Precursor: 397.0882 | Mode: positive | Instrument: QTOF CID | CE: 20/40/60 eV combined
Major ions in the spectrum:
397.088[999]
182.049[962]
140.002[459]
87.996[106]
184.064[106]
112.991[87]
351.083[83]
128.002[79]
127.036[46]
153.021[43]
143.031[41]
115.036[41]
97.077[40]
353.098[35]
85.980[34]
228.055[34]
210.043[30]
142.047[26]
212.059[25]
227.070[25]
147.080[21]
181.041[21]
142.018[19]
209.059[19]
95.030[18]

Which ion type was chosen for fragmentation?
[M+H]+
Monoisotopic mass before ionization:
396.0801
Precursor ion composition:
C17H16ClF2N4O3+
The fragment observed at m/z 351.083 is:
C16H14ClF2N4O+
Neutral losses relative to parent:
CO2 (carbon dioxide) to 353.098; CH2O2 (formic acid (or H2O + CO)) to 351.083
Which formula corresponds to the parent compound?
C17H15ClF2N4O3
Any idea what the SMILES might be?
O=C(NC(C(=O)O)c1cc(F)ccc1F)c1nc(N2CCCC2)ncc1Cl
Compound:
2-{[5-chloro-2-(pyrrolidin-1-yl)pyrimidin-4-yl]formamido}-2-(2,5-difluorophenyl)acetic acid
